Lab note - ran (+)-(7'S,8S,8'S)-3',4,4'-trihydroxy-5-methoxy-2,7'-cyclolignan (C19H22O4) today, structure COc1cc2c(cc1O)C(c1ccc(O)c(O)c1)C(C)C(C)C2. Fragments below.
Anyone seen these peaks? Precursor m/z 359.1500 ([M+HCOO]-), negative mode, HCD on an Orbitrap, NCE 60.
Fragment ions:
109.029; 0.23
173.060; 0.04
189.091; 0.02
225.055; 0.06
241.050; 1.00
242.058; 0.10
281.117; 0.03
297.112; 0.05
298.120; 0.03
